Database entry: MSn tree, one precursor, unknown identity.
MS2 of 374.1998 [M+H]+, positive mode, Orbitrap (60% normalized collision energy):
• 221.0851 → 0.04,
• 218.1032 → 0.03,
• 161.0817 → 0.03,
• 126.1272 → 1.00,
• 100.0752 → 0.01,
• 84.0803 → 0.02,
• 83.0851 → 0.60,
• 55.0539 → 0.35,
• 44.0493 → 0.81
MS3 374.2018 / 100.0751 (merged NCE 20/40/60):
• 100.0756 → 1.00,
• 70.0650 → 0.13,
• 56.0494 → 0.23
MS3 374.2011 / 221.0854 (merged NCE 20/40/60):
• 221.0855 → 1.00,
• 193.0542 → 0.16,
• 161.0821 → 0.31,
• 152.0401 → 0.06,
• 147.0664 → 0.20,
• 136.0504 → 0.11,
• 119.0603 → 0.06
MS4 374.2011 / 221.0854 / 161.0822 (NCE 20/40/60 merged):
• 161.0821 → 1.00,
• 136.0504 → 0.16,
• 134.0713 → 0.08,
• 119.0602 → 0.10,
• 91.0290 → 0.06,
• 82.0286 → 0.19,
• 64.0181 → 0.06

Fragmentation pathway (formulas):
C19H28N5OS+, minus C9H15NO gives C10H13N4S+, minus C2H4S gives C8H9N4+
1. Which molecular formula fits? C19H27N5OS
2. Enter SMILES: CN(Cc1nc(-c2ccc(N3CCSCC3)nc2)no1)C1CCCCC1
